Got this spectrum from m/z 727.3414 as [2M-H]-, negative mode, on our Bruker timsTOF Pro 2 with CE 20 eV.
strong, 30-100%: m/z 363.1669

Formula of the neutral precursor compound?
C17H24N4O5
MS2 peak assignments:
363.1669 C17H23N4O5-
Determine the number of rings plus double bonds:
8
